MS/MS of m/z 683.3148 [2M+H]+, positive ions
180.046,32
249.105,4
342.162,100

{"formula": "C19H20FN3O2", "smiles": "CC(=O)Nc1cc(C(=O)N2CCC(Nc3ccccc3)C2)ccc1F", "instrument": "Bruker timsTOF Pro 2", "collision_energy": "40 eV", "ccs": "242.2"}
